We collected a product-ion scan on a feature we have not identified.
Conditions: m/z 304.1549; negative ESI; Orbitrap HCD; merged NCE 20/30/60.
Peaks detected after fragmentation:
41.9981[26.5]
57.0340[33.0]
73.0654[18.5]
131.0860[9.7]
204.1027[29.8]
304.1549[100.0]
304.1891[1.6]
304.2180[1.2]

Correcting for [M-H]-, the parent compound comes out at 304.1549 + 1.0073 = 305.1622 Da.
How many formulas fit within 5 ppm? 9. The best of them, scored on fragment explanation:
C11H24N5O3P +1.6 ppm, 100%
C17H23NO4 -1.7 ppm, 100%
C10H20FN7O3 +3.3 ppm, 100%
C10H23N7O2S -4.0 ppm, 100%
Result: C17H23NO4 (-1.7 ppm, RDBE 7). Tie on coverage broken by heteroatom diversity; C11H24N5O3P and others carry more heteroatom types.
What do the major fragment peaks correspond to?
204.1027 C12H14NO2-, loss of a Boc group, as isobutene + CO2 (C5H8O2)
131.0860 C10H11-, loss of C7H11NO4
73.0654 C4H9O-, loss of C13H13NO3
57.0340 C3H5O-, loss of C14H17NO3
41.9981 CNO-, loss of C16H22O3; cyanate
It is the C17H23NO4 compound drawn as Cc1ccc(C2CN(C(=O)OC(C)(C)C)CC2C(=O)O)cc1.
